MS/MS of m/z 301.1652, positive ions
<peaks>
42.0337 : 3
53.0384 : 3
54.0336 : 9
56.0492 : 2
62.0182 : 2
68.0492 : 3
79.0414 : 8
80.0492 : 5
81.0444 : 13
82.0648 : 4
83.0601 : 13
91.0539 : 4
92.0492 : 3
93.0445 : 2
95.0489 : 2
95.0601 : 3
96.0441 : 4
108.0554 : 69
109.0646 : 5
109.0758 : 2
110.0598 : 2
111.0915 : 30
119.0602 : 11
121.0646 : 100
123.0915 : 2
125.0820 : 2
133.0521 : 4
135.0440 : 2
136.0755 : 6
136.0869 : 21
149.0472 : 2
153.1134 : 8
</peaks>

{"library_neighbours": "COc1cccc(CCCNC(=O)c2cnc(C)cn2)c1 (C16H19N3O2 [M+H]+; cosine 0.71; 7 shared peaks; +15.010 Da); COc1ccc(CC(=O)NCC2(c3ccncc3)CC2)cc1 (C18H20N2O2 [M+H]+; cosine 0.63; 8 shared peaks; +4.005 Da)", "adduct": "[M+H]+", "formula": "C16H20N4O2", "fragments": "121.0646 C8H9O+; 111.0915 C6H11N2+; 108.0554 C5H6N3+", "name": "N'-[(1-ethyl-5-methyl-1H-pyrazol-4-yl)methylene]-2-(4-methoxyphenyl)acetohydrazide", "smiles": "N(=Cc1cnn(CC)c1C)NC(=O)Cc1ccc(OC)cc1", "instrument": "Orbitrap ID-X", "collision_energy": "NCE 60"}
